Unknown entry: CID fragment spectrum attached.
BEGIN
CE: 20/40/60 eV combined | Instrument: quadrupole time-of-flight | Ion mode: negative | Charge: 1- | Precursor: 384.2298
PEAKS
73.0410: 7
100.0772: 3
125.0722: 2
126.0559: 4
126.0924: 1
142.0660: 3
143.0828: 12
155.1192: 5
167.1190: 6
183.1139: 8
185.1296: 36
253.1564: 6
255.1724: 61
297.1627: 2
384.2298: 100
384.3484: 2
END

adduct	[M-H]-
formula	C22H31N3O3
smiles	N(C(=O)C(C)C)C(Cc1c[nH]c2ccccc12)C(=O)NC1CCCC1CCO
name	N-[2-(2-hydroxyethyl)cyclopentyl]-3-(1H-indol-3-yl)-2-(2-methylpropanamido)propanamide
